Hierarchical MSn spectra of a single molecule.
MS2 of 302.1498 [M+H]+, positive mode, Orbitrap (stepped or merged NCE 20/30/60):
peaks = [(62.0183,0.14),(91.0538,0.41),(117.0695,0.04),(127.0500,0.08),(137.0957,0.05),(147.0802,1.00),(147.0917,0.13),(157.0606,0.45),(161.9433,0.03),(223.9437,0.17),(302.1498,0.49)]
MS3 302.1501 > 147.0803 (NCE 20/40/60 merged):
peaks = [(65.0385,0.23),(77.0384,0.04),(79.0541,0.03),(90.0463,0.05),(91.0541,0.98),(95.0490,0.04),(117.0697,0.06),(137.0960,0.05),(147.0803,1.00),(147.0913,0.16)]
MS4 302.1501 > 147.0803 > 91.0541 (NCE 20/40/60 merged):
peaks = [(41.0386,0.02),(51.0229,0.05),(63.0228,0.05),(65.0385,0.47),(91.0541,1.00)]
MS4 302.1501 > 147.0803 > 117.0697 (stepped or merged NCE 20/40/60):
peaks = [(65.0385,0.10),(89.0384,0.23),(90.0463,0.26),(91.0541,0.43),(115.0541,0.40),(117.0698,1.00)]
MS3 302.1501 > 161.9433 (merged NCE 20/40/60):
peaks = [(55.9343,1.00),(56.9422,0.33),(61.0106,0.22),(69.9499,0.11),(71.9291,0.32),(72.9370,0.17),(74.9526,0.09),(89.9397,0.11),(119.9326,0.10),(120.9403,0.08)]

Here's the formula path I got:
C16H20N3O3+ -(C6H9N3O2)-> C10H11O+ -(C3H4O)-> C7H7+
C16H20N3O3+ -(C6H9N3O2)-> C10H11O+ -(CH2O)-> C9H9+
{"formula": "C16H19N3O3", "smiles": "CCCc1ccc(C(=O)N2CC(N3C(=O)CNC3=O)C2)cc1"}
